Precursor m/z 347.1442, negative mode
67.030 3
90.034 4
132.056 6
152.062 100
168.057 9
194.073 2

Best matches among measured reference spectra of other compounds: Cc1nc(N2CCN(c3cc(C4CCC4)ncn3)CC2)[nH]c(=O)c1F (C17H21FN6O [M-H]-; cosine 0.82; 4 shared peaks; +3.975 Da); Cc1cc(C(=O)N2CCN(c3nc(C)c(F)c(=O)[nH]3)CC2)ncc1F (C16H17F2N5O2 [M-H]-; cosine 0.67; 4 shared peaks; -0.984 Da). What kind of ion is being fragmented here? [M-H]-. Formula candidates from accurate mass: C16H18F2N6O (+1.3 ppm), C16H26FO5P (+3.7 ppm), C12H26F2N2O5S (-4.5 ppm); 32 CHNOPSFCl formulas within 5 ppm. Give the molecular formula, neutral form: C16H18F2N6O. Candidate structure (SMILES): Cc1nc(N2CCN(c3ncnc(C4CC4)c3F)CC2)[nH]c(=O)c1F. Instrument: Orbitrap ID-X. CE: 60% (normalized).
